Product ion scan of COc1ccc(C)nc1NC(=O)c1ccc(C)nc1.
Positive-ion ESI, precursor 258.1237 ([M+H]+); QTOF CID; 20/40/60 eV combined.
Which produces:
{65.039, 0.11}|{92.050, 1.00} C6H6N+|{94.065, 0.11} C6H8N+|{120.045, 0.62} C7H6NO+|
{122.060, 0.09} C7H8NO+|{140.071, 0.03}|{165.067, 0.04} C8H9N2O2+|{240.114, 0.33} C14H14N3O+|
{258.124, 0.95} C14H16N3O2+
Collision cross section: 157.8
